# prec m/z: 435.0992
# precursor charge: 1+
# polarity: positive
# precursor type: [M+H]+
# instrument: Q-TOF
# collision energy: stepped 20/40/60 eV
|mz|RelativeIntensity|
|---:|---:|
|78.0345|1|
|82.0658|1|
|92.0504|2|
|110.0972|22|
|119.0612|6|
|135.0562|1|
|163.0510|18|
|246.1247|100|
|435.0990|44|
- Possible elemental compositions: C20H20Cl2N4O3 (+1.6 ppm), C13H13F3N8O6 (+2.1 ppm), C22H16FN4O3P (-5.7 ppm), C14H24ClF5O5S (-7.8 ppm); 308 CHNOPSFCl formulas within 10 ppm
- Chemical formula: C20H20Cl2N4O3
- What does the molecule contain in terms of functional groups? amide; tertiary amine; benzene ring; pyridine; piperidine; aryl chloride
- SMILES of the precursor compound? O=C(Nc1ccc(Cl)c(Cl)c1)C1CCCCN1CCn1c(=O)oc2cccnc21
